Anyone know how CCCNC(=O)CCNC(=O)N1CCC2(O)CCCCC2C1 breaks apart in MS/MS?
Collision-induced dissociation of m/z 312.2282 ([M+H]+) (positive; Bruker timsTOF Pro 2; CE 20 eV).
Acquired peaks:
113.109	42
131.119	53
138.129	1000
156.139	445
157.098	751
164.108	49
182.119	177
193.134	20
197.130	42
235.145	729
253.155	745
294.218	909
312.229	782
CCS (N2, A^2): 181.1
